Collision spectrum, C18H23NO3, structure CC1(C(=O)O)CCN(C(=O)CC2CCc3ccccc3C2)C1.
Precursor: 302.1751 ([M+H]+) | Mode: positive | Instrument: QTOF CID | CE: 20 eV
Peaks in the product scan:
peaks = [(84.082, 8), (112.076, 8), (129.070, 25), (130.087, 94), (256.170, 3), (302.176, 100)]
